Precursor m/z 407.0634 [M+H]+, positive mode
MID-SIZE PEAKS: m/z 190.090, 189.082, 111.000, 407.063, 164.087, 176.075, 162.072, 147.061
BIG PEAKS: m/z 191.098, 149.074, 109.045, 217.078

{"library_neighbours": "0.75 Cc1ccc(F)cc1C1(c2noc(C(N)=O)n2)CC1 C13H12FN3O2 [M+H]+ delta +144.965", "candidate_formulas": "C19H16ClFN2O3S (+1.7 ppm), C13H17ClFN6O2PS (+4.3 ppm), C13H14F3N6O2PS (-6.8 ppm); 269 CHNOPSFCl formulas within 10 ppm", "formula": "C19H16ClFN2O3S", "rdbe": "12", "groups": "sulfone, benzene ring, aryl fluoride, aryl chloride", "smiles": "Cc1ccc(F)cc1C1(c2noc(CS(=O)(=O)c3ccc(Cl)cc3)n2)CC1", "name": "5-[(4-chlorobenzenesulfonyl)methyl]-3-[1-(5-fluoro-2-methylphenyl)cyclopropyl]-1,2,4-oxadiazole", "instrument": "Bruker timsTOF Pro 2", "collision_energy": "20/40/60 eV combined", "ccs": "193.4"}
